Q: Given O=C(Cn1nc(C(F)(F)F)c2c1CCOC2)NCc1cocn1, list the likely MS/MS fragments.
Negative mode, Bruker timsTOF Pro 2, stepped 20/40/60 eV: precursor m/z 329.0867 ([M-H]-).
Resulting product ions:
68.997 (10, CF3-), 123.020 (6, C5H3N2O2-), 135.036 (7), 155.043 (33, C7H5F2N2-), 161.033 (8, C6H4F3N2-), 175.049 (100, C7H6F3N2-), 191.043 (7, C7H6F3N2O-), 205.061 (4, C8H8F3N2O-), 216.039 (3, C8H5F3N3O-), 217.047 (12), 248.066 (39, C9H9F3N3O2-), 299.077 (15, C12H10F3N4O2-), 329.087 (34, C13H12F3N4O3-)
